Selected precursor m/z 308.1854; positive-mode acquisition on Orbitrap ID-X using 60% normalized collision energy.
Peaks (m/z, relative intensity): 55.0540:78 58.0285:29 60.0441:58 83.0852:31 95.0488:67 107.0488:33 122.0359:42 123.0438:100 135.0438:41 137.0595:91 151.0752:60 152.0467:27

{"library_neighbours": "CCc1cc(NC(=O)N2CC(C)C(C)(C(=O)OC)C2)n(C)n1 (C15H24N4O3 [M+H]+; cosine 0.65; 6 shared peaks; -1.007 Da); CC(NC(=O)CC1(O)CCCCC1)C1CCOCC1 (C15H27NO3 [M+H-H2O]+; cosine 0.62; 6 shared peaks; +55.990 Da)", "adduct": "[M+H]+", "formula": "C17H25NO4", "precursor_ion": "C17H26NO4+", "fragments": "151.0752 C9H11O2+; 137.0595 C8H9O2+; 135.0438 C8H7O2+; 123.0438 C7H7O2+; 122.0359 C7H6O2+; 95.0488 C6H7O+; 60.0441 C2H6NO+; 55.0540 C4H7+", "smiles": "CCOc1cc(CO)ccc1OCC(=O)NC1CCCCC1"}
